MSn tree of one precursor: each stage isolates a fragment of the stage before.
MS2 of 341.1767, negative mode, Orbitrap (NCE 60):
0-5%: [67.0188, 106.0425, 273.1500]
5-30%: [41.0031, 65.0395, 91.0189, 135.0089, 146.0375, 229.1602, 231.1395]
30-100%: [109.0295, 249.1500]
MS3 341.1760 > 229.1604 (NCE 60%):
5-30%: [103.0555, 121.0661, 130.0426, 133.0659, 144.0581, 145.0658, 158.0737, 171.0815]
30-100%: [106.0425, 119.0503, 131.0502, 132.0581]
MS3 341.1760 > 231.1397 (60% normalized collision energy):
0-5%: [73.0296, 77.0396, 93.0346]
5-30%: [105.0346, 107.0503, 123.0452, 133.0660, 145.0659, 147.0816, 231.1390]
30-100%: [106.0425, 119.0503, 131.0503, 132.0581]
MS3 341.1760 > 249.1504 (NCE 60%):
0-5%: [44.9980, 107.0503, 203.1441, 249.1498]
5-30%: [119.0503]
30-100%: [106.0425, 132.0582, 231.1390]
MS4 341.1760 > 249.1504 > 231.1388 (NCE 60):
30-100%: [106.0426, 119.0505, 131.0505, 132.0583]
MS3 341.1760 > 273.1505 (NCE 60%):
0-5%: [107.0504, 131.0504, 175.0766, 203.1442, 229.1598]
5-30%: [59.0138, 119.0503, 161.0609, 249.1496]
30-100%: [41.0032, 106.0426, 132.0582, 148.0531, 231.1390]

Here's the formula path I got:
C21H25O4- -(C6H6O2)-> C15H19O2-
C21H25O4- -(C6H4O)-> C15H21O3- -(H2O)-> C15H19O2-
1. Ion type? [M-H]-
2. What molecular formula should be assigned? C21H26O4
3. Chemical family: Organooxygen compounds
4. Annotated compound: Malabaricone B
5. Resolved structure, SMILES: O=C(CCCCCCCCc1ccc(O)cc1)c1c(O)cccc1O
